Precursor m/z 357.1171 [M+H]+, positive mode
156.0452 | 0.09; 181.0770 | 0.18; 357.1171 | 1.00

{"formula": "C18H17FN4OS", "fragments": "181.0770 C9H10FN2O+", "smiles": "Cc1cc(F)cnc1C(=O)N1CCN(c2nsc3ccccc23)CC1", "instrument": "Orbitrap ID-X", "collision_energy": "NCE 20"}
